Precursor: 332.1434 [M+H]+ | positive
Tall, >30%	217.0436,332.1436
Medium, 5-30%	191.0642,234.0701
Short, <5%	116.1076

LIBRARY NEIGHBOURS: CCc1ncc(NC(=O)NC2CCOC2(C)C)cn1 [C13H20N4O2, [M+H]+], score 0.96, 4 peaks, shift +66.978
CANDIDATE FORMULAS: C17H21N3O2S (+2.0 ppm), C16H23ClFNO3 (+3.2 ppm), C12H27FNO4PS (-6.4 ppm), C19H22ClNO2 (+6.7 ppm); 53 CHNOPSFCl formulas within 10 ppm
FORMULA: C17H21N3O2S
PRECURSOR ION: C17H22N3O2S+
FRAGMENTS: 234.0701 C11H12N3OS+; 217.0436 C11H9N2OS+; 191.0642 C10H11N2S+
GROUPS: alcohol, urea, pyridine, thiophene
SMILES: Cc1cc(-c2ncccc2NC(=O)NC2(CO)CCCC2)cs1
INSTRUMENT: Bruker timsTOF Pro 2
COLLISION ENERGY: 20 eV
CCS: 180.7
